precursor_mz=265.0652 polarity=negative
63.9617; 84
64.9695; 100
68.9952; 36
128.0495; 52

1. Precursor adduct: [M-H]-
2. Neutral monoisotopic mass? 266.0725
3. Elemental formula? C12H14N2O3S
4. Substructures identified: methoxy, sulfonamide, benzene ring, pyridine
5. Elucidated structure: COCCNS(=O)(=O)c1cccc2cnccc12
6. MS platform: Orbitrap ID-X
7. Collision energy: NCE 60
